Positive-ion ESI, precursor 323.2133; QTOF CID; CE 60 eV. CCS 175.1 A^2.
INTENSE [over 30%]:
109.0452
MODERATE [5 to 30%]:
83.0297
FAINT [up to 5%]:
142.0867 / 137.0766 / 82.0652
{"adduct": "[M+H]+", "neutral_mass": "322.2057", "formula": "C18H27FN2O2", "fragments": "109.0452 C7H6F+", "smiles": "O=C(O)CN(C)C1CCCN(CC(C)c2ccc(F)cc2)CC1"}
